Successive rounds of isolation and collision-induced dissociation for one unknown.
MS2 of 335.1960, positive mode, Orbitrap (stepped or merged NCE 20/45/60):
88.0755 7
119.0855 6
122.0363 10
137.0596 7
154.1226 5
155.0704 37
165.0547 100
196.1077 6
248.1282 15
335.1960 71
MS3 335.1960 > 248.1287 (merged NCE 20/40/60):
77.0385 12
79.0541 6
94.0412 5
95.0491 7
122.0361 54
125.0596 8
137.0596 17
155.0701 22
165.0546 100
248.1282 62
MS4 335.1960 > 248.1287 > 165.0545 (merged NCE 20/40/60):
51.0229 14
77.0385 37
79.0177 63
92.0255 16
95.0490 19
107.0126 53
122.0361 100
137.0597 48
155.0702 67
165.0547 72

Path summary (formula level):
C18H27N2O4+ -(C4H9NO)-> C14H18NO3+ -(C5H9N)-> C9H9O3+
How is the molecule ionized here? [M+H]+
Which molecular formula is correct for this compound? C18H26N2O4
Give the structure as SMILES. COc1cc(OC)cc(C(=O)NCC2(N3CCOCC3)CCC2)c1
